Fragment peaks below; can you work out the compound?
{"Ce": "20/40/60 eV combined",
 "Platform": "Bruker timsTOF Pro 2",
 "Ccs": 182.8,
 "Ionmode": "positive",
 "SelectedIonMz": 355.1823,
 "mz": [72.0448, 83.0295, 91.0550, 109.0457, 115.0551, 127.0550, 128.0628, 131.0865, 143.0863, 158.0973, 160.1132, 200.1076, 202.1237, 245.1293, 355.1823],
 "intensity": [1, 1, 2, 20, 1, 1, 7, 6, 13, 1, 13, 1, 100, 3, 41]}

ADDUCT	[M+H]+
PRECURSOR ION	C21H24FN2O2+
FORMULA	C21H23FN2O2
RDBE	11
SMILES	CC(=O)N1CCC(C(=O)NCc2ccc(F)cc2)(c2ccccc2)CC1
NAME	1-acetyl-N-[(4-fluorophenyl)methyl]-4-phenylpiperidine-4-carboxamide
